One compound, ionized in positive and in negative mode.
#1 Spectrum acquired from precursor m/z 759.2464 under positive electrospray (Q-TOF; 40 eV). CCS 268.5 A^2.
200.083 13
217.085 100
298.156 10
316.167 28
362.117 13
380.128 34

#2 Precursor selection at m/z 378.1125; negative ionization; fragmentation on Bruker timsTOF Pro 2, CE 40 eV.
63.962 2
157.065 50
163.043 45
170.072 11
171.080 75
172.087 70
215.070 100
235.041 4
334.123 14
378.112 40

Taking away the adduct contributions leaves 379.1196 from 759.2464 as [2M+H]+; 379.1198 from 378.1125 as [M-H]-.
Which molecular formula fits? C17H21N3O5S
Annotated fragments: from the [2M+H]+ precursor, 200.083 C11H10N3O+
Suggested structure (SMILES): Cn1cc(C(=O)O)c(-c2ccc(NS(=O)(=O)CC3CCCCO3)cc2)n1
